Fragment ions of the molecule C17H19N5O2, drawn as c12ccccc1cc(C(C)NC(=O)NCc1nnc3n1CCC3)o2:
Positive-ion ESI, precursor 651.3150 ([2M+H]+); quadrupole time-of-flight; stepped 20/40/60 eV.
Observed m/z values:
110.0727/0.03 C5H8N3+, 122.0704/0.05 C6H8N3+, 139.0985/0.38 C6H11N4+, 145.0659/0.29 C10H9O+, 165.0772/0.17 C7H9N4O+, 182.1038/0.23 C7H12N5O+,
326.1617/1.00 C17H20N5O2+
Collision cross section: 241.2
